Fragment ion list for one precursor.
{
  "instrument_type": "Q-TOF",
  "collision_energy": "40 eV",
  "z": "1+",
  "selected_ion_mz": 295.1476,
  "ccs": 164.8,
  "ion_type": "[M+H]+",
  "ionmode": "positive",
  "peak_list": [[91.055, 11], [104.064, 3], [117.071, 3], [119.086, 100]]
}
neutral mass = 294.1402
precursor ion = C15H23N2O2S+
fragments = 119.086 C9H11+; 91.055 C7H7+
formula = C15H22N2O2S
groups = amide; thioether; benzene ring
name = 2-{[(2,5-dimethylphenyl)methyl]sulfanyl}-N-(2-acetamidoethyl)acetamide
smiles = Cc1ccc(C)c(CSCC(=O)NCCNC(C)=O)c1
